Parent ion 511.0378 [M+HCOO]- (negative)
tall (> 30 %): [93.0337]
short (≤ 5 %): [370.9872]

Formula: C19H19IN2O4
Smiles: Cc1cc(I)ccc1NC(=O)C1CC(O)CN1C(=O)Oc1ccccc1
Instrument: Orbitrap ID-X
Collision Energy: NCE 15
